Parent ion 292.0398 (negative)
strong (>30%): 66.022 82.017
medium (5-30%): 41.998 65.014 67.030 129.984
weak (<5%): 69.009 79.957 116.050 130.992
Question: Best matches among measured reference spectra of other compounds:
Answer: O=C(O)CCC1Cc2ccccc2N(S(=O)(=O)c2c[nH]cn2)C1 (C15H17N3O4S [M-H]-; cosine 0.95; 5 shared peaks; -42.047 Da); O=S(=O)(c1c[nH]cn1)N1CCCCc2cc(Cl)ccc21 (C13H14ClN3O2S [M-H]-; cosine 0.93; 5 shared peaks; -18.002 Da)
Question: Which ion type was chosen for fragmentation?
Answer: [M-H]-
Question: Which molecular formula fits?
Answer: C12H11N3O4S
Question: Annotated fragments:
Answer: 129.984 C3H2N2O2S-; 67.030 C3H3N2-; 66.022 C3H2N2-; 65.014 C3HN2-
Question: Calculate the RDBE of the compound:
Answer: 9
Question: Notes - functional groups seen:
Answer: carboxylic acid; aniline nitrogen; sulfonamide; benzene ring; imidazole
Question: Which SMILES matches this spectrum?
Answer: O=C(O)c1ccc2c(c1)CCN2S(=O)(=O)c1cnc[nH]1
Question: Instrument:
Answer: Orbitrap ID-X
Question: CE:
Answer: NCE 60
